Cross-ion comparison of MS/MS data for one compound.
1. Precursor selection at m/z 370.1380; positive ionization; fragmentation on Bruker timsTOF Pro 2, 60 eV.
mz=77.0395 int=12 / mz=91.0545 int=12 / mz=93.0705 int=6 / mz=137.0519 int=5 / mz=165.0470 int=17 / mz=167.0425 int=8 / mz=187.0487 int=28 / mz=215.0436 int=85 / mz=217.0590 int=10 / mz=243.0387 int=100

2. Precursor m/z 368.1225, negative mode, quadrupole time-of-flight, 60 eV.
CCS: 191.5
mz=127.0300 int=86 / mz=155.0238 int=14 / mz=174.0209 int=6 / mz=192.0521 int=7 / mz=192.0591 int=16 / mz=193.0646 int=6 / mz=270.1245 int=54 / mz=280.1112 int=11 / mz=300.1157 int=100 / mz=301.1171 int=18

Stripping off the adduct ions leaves 369.1307 from 370.1380 as [M+H]+; 369.1298 from 368.1225 as [M-H]-.
1. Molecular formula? C17H18F3N3O3
2. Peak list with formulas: from the [M-H]- precursor, 300.1157 C16H15FN3O2-; 270.1245 C15H16N3O2-; 155.0238 C9H3N2O-; 127.0300 C8H3N2-
3. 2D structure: O=C(c1ccc2c(c1)[nH]c(=O)n2CC(F)(F)F)N1C2CCC1CC(O)C2
